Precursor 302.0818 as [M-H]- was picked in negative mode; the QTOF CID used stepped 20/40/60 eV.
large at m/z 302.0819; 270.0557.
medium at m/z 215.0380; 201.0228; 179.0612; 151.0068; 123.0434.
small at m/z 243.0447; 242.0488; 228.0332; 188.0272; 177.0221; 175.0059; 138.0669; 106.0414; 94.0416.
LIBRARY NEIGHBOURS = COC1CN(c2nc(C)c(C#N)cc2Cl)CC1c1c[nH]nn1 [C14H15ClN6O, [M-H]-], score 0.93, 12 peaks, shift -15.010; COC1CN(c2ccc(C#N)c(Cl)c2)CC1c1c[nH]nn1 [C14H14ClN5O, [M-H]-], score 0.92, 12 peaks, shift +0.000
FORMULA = C14H14ClN5O
FRAGMENTS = 270.0557 C13H9ClN5-; 215.0380 C12H8ClN2-; 201.0228 C11H6ClN2-; 179.0612 C12H7N2-; 151.0068 C7H4ClN2-
NEUTRAL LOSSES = CH4O (methanol) to 270.0557
SMILES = COC1CN(c2cc(Cl)ccc2C#N)CC1c1c[nH]nn1
